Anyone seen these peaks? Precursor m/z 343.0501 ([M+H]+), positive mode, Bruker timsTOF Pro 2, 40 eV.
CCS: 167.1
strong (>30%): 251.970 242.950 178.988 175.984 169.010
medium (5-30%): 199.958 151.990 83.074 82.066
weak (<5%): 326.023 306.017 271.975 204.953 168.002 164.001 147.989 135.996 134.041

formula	C12H14ClF3N2O2S
fragments	251.970 C8H5ClF2NO2S+; 242.950 C7H3ClF3O2S+; 199.958 C7H3ClNO2S+
groups	primary amine; sulfonamide; benzene ring; piperidine; trifluoromethyl; aryl chloride
smiles	NC1CCN(S(=O)(=O)c2c(Cl)cccc2C(F)(F)F)CC1
